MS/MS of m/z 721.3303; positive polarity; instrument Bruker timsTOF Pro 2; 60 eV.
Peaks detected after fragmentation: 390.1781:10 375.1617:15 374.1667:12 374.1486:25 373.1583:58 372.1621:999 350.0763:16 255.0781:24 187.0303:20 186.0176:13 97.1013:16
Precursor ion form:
[2M+Na]+
What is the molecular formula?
C19H27NO3S
RDBE:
7
Give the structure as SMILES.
CC1(NC(=O)c2ccc(S(=O)(=O)C3CCCC3)cc2)CCCCC1
